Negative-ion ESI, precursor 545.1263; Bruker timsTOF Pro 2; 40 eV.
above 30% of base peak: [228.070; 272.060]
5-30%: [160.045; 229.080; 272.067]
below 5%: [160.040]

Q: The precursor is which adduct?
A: [2M-H]-
Q: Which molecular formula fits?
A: C11H15NO5S
Q: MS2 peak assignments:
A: 272.060 C11H14NO5S-; 228.070 C10H14NO3S-; 160.045 C6H10NO2S-
Q: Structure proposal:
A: CC1CC(C(=O)O)CN(S(=O)(=O)c2ccoc2)C1
